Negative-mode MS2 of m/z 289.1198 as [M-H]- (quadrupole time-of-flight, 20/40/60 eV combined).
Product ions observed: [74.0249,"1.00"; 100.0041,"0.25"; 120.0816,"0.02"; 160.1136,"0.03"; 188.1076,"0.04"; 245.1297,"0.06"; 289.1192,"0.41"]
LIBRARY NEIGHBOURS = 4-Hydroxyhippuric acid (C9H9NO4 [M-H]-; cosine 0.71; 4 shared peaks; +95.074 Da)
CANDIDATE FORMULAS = C15H18N2O4 (+1.4 ppm), C12H19FN2O5 (-2.5 ppm), C10H19ClN6O2 (+4.4 ppm), C16H19FN2S (+6.1 ppm), C9H20F2N2O6 (-6.4 ppm); 28 CHNOPSFCl formulas within 10 ppm
FORMULA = C15H18N2O4
SMILES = c1c(C)cc(N2CCC(C(=O)NCC(=O)O)C2=O)cc1C
